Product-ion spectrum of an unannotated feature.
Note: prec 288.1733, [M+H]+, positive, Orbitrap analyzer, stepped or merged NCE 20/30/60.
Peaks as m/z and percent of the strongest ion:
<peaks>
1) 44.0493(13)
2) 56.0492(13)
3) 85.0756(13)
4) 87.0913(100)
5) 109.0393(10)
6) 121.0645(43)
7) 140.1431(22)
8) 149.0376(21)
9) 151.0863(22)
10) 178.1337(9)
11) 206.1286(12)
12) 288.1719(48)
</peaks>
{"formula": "C13H25N3O2S", "smiles": "N1(S(=O)(=O)N2CCNCC2)CCCCC1C1CCC1"}
